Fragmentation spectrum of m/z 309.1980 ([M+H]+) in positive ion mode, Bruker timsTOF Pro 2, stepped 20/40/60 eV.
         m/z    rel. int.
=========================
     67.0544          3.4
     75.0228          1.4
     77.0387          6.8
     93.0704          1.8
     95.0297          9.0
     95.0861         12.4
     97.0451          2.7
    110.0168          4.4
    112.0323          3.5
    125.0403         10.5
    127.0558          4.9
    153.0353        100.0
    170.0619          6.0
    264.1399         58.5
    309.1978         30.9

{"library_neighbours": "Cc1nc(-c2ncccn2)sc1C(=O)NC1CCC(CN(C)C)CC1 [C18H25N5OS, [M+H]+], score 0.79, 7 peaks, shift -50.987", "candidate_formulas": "C18H29O2P (+0.7 ppm), C17H25FN2O2 (+2.3 ppm), C15H30FO3P (-3.0 ppm), C9H24N8O4 (-4.3 ppm); 15 CHNOPSFCl formulas within 10 ppm", "formula": "C17H25FN2O2", "fragments": "264.1399 C15H19FNO2+, 153.0353 C8H6FO2+, 95.0861 C7H11+", "neutral_losses": "C2H7N (dimethylamine or ethylamine) to 264.1399", "diagnostic_ions": "77.0387 = phenyl", "smiles": "COc1ccc(C(=O)NCC2(N(C)C)CCCCC2)cc1F"}
